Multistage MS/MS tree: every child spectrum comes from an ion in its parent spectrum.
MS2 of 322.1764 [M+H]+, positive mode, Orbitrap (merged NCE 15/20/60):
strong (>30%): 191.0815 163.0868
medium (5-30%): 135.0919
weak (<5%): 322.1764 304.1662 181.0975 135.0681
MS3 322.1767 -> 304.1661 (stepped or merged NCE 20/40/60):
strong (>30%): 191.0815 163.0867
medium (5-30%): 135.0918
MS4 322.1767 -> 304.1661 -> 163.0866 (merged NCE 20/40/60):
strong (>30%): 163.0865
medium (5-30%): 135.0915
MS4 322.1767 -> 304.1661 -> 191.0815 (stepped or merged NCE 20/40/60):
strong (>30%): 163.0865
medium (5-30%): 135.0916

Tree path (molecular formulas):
C16H24N3O4+ -(H2O)-> C16H22N3O3+ -(C7H11NO2)-> C9H11N2O+
C16H24N3O4+ -(H2O)-> C16H22N3O3+ -(C6H11NO)-> C10H11N2O2+
1. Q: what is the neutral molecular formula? C16H23N3O4
2. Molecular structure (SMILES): O=c1cc2c(nn1CC(=O)NC(C(=O)O)C(C)CC)CCCC2
